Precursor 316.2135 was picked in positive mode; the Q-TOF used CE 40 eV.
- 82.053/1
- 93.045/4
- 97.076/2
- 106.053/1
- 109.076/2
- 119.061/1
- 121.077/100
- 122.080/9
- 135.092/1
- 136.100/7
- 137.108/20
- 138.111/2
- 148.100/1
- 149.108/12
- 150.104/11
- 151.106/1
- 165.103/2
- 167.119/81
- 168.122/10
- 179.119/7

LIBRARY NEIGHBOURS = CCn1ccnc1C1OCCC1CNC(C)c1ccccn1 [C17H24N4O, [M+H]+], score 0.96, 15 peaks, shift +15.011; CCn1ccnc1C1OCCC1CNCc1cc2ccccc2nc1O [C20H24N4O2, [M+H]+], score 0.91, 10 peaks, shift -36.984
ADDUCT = [M+H]+
CANDIDATE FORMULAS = C9H27ClFN9 (+0.1 ppm), C17H25N5O (+1.0 ppm), C17H33NS2 (+2.5 ppm), C14H26FN5O2 (-2.6 ppm); 11 CHNOPSFCl formulas within 10 ppm
FORMULA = C17H25N5O
FRAGMENTS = 167.119 C9H15N2O+, 150.104 C8H12N3+, 149.108 C9H13N2+, 137.108 C8H13N2+, 121.077 C7H9N2+
SMILES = CCn1ccnc1C1OCCC1CNC(C)c1nccnc1C
